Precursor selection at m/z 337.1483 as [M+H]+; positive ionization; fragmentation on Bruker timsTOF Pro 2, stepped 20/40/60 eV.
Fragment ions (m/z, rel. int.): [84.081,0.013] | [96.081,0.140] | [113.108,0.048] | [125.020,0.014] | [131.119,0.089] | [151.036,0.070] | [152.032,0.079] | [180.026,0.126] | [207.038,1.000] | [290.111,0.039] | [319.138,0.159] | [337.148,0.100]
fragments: 319.138 C16H17F2N4O+; 207.038 C10H5F2N2O+; 131.119 C6H15N2O+; 113.108 C6H13N2+; 96.081 C6H10N+
neutral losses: H2O (water) to 319.138
formula: C16H18F2N4O2
rdbe: 9
smiles: NCC1(O)CCN(C(=O)c2c[nH]nc2-c2c(F)cccc2F)CC1
